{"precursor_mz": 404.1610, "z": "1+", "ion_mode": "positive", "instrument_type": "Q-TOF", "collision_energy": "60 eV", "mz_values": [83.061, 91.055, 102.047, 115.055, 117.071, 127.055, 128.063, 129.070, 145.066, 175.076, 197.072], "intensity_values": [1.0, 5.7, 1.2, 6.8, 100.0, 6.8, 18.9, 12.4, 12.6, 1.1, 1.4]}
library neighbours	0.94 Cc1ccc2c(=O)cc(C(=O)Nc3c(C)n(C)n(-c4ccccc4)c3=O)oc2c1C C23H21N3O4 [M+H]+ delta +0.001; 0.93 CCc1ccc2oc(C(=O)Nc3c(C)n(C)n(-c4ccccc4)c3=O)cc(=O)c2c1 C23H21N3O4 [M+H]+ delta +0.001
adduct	[M+H]+
neutral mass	403.1532
candidate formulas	C23H27ClFNS (+0.1 ppm), C23H21N3O4 (+1.3 ppm), C26H20F3N (-2.6 ppm), C15H25F4N3O3S (-3.8 ppm); 125 CHNOPSFCl formulas within 10 ppm
formula	C23H21N3O4
fragments	145.066 C10H9O+; 129.070 C10H9+; 128.063 C10H8+; 127.055 C10H7+; 117.071 C9H9+; 115.055 C9H7+
groups	amide; benzene ring; pyrazole
smiles	c1c(C)cc(C)c2oc(C(=O)Nc3c(C)n(C)n(-c4ccccc4)c3=O)cc(=O)c12
name	N-(1,5-dimethyl-3-oxo-2-phenyl-2,3-dihydro-1H-pyrazol-4-yl)-6,8-dimethyl-4-oxo-4H-chromene-2-carboxamide
